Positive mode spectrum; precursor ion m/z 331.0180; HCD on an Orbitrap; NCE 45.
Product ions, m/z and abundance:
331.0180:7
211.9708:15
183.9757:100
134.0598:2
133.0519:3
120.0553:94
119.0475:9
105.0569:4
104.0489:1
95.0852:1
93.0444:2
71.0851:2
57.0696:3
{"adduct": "[M+H]+", "formula": "C14H11BrN4O", "smiles": "Cc1ccc(NC(=O)c2ccc3nccn3n2)c(Br)c1"}
